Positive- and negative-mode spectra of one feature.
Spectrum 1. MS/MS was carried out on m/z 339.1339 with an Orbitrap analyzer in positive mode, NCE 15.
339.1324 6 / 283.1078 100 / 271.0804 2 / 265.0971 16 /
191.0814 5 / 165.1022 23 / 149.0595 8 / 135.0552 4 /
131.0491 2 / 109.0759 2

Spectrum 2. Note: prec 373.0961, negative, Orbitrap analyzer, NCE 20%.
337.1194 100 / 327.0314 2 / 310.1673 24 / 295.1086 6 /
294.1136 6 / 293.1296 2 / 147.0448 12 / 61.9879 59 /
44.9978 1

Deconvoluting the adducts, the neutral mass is 338.1266 from 339.1339 as [M+H]+; 338.1267 from 373.0961 as [M+Cl]-.
Candidate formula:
C19H18N2O4
For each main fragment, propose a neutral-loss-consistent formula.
from the [M+Cl]- precursor, 337.1194 C19H17N2O4-; 295.1086 C17H15N2O3-; 294.1136 C18H16NO3-; 147.0448 C9H7O2-
Annotation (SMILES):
CCC(=O)Nc1ccc(NC(=O)CC2OC(=O)c3ccccc32)cc1
